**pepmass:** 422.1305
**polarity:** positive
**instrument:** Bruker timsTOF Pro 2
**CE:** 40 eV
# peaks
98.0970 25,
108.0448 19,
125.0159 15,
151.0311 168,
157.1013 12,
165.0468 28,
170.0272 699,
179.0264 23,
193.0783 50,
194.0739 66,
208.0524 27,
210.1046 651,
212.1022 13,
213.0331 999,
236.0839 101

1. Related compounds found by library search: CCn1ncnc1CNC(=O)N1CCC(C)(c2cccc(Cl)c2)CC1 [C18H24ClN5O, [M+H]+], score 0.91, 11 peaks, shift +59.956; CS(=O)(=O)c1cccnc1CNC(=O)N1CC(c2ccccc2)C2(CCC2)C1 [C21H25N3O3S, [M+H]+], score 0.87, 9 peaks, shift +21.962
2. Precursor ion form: [M+H]+
3. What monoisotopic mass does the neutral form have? 421.1227
4. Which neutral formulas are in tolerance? C20H24ClN3O3S (+1.3 ppm), C10H21F6N5O4S (+3.3 ppm), C15H22ClF2N7OS (-7.3 ppm); 194 CHNOPSFCl formulas within 10 ppm
5. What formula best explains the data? C20H24ClN3O3S
6. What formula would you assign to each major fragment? 236.0839 C13H15ClNO+; 213.0331 C8H9N2O3S+; 210.1046 C12H17ClN+; 193.0783 C12H14Cl+; 170.0272 C7H8NO2S+; 151.0311 C9H8Cl+
7. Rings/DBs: 10
8. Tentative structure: CC1(c2ccc(Cl)cc2)CCN(C(=O)NCc2ncccc2S(C)(=O)=O)CC1
